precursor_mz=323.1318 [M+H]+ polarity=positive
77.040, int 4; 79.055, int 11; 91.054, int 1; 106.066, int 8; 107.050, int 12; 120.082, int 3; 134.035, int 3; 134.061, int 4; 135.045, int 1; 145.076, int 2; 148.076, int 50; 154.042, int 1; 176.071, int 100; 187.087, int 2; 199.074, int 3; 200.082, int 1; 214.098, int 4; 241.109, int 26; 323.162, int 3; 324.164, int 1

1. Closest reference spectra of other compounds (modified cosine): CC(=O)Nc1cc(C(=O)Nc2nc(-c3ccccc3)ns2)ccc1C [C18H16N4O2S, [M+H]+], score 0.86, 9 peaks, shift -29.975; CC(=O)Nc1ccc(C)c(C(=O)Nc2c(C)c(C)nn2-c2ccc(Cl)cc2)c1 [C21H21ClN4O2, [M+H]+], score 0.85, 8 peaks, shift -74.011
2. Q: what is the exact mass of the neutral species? 322.1241
3. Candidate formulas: C7H18ClF3N8O (+0.3 ppm), C17H20ClFN2O (-0.9 ppm), C15H16F2N4O2 (+1.2 ppm); 53 CHNOPSFCl formulas within 10 ppm
4. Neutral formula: C15H16F2N4O2
5. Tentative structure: CC(=O)Nc1cc(C(=O)Nc2cnn(C)c2C(F)F)ccc1C
6. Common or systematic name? N-[5-(difluoromethyl)-1-methyl-1H-pyrazol-4-yl]-3-acetamido-4-methylbenzamide
7. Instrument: Bruker timsTOF Pro 2
8. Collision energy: 40 eV
9. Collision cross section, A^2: 249.0
